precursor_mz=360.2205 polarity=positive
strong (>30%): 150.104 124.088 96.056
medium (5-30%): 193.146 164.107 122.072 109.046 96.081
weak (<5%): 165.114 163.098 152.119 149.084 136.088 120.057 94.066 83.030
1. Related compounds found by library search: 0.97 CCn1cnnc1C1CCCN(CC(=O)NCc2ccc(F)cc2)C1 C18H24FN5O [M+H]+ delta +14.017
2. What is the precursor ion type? [M+H]+
3. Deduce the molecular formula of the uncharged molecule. C19H26FN5O
4. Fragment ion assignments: 164.107 C10H14NO+; 109.046 C7H6F+; 96.081 C6H10N+
5. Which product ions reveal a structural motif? 109.046 = fluorobenzyl
6. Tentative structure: C(C)n1cnnc1C1CCCN(CC(=O)N(C)Cc2ccc(F)cc2)C1
7. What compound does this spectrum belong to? 2-[3-(4-ethyl-4H-1,2,4-triazol-3-yl)piperidin-1-yl]-N-[(4-fluorophenyl)methyl]-N-methylacetamide
8. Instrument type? Bruker timsTOF Pro 2
9. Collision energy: 60 eV
10. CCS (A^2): 189.8
